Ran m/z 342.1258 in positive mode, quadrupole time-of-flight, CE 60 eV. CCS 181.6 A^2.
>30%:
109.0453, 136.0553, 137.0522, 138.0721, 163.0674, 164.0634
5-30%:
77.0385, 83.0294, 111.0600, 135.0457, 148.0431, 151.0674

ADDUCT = [M+H]+
NEUTRAL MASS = 341.1176
FRAGMENTS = 164.0634 C8H7FN3+, 138.0721 C8H9FN+, 136.0553 C8H7FN+, 111.0600 C7H8F+, 109.0453 C7H6F+, 77.0385 C6H5+
DIAGNOSTIC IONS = 109.0453 = fluorobenzyl; 77.0385 = phenyl
FORMULA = C18H16FN3O3
GROUPS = aniline nitrogen, benzene ring, aryl fluoride
SMILES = Cc1cc(NCc2noc(C3COc4ccccc4O3)n2)ccc1F
